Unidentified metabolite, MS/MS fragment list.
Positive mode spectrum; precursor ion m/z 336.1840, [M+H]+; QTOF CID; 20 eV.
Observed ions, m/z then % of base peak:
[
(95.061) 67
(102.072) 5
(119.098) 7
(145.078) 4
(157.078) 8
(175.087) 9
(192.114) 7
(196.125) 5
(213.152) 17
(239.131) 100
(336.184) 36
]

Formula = C16H22FN5O2
Smiles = Cn1nccc1CN1CC(F)CC1CNC(=O)NCc1ccoc1
